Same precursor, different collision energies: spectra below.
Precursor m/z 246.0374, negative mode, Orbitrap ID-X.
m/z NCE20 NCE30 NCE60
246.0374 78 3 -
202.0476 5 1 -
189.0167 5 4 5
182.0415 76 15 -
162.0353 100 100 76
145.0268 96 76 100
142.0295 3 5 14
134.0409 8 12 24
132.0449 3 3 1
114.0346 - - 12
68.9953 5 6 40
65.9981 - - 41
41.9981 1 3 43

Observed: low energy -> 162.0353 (C9H5FNO-) base peak; high energy -> 145.0268 (C7H4F3-) base peak.
adduct	[M-H]-
fragments	182.0415 C9H6F2NO-; 162.0353 C9H5FNO-; 145.0268 C7H4F3-; 142.0295 C9H4NO-; 114.0346 C8H4N-; 68.9953 CF3-; 65.9981 C3NO-; 41.9981 CNO-
formula	C10H8F3NO3
smiles	O=C(O)CNC(=O)c1ccccc1C(F)(F)F
